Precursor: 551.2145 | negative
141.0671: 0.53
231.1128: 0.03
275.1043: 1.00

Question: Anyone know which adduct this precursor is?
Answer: [2M-H]-
Question: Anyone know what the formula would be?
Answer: C14H16N2O4
Question: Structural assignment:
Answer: CC(C)(C)c1noc(=O)n1Cc1cccc(C(=O)O)c1
Question: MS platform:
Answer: Bruker timsTOF Pro 2
Question: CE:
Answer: 40 eV
Question: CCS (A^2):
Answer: 230.6
